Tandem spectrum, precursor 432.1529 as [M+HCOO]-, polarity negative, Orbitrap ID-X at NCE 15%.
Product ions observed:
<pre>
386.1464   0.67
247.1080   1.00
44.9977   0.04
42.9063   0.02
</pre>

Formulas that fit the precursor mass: C18H21N5O5 (+1.1 ppm), C19H25N5S2 (-1.1 ppm), C20H31Cl2NS (-1.9 ppm), C18H29NO4S2 (+2.3 ppm), C17H26ClN3O5 (-3.6 ppm); 46 CHNOPSFCl formulas within 5 ppm. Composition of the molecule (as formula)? C18H21N5O5. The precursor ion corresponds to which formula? C19H22N5O7-. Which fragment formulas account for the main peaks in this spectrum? 386.1464 C18H20N5O5-; 247.1080 C13H15N2O3-; 44.9977 CHO2-. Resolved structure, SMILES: Cc1noc(CNC(=O)N2CCC(C(=O)Nc3ccc4c(c3)OCO4)CC2)n1.
